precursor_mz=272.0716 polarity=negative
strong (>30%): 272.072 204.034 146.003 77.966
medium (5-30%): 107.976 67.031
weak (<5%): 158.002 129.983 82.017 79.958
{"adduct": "[M-H]-", "formula": "C10H15N3O4S", "fragments": "204.034 C7H10NO4S-, 158.002 C4H4N3O2S-, 146.003 C3H4N3O2S-, 77.966 NO2S-, 67.031 C3H3N2-", "smiles": "O=C(O)C1(CNS(=O)(=O)c2c[nH]cn2)CCCC1", "instrument": "Bruker timsTOF Pro 2", "collision_energy": "20/40/60 eV combined", "ccs": "155.4"}
